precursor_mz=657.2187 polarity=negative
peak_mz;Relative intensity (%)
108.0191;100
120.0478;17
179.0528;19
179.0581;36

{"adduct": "[2M-H]-", "formula": "C15H15N5O4", "precursor_ion": "C30H29N10O8-", "fragments": "179.0581 C7H7N4O2-; 108.0191 C4H2N3O-", "smiles": "n1(CC(=O)Nc2ccn(CCC(N)=O)n2)c(=O)oc2ccccc21", "instrument": "Bruker timsTOF Pro 2", "collision_energy": "60 eV", "ccs": "258.0"}
